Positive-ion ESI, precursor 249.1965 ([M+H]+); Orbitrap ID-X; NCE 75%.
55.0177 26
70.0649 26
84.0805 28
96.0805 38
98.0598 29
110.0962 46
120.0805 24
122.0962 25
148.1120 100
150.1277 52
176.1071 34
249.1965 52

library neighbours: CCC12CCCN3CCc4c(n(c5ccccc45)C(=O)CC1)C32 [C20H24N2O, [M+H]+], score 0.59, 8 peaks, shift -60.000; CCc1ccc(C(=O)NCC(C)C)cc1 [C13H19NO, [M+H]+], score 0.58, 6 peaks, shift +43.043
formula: C15H24N2O
fragments: 150.1277 C10H16N+, 148.1120 C10H14N+, 110.0962 C7H12N+
groups: lactam, tertiary amine, piperidine
smiles: O=C1CCCC2C3CCCN4CCCC(CN12)C34
